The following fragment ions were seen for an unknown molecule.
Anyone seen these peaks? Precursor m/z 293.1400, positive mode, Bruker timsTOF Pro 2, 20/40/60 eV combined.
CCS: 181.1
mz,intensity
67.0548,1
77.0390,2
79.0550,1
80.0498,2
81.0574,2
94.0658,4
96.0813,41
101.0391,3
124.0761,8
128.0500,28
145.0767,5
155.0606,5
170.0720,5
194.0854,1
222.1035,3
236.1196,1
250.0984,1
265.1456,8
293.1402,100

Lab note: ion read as [M+H]+, so M = 293.1400 - 1.0073 = 292.1327 Da.
10 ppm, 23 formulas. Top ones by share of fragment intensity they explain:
C17H16N4O +1.1 ppm, 100%
C14H17FN4O2 -2.8 ppm, 97%
C15H21N2O2P -4.6 ppm, 85%
C16H21ClN2O -5.2 ppm, 79%
C10H13FN10 +6.3 ppm, 86%
Assigned: C17H16N4O; ppm error +1.1; rings + double bonds 12.
Working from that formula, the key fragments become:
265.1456 C16H17N4+, loss of carbon monoxide (CO)
222.1035 C14H12N3+, loss of C3H5NO
170.0720 C10H8N3+, loss of C7H9NO
128.0500 C9H6N+, loss of C8H11N3O
96.0813 C6H10N+, loss of C11H7N3O
94.0658 C6H8N+, loss of C11H9N3O
Fragment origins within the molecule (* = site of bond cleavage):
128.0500 *c1nccc2ccccc12
96.0813 *C12CCN(CC1)C2
94.0658 *C12CCN(CC1)C2
Structure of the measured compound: 1-(5-{1-azabicyclo[2.2.1]heptan-4-yl}-1,2,4-oxadiazol-3-yl)isoquinoline, C17H16N4O, c1ccc2c(-c3noc(C45CCN(CC4)C5)n3)nccc2c1.
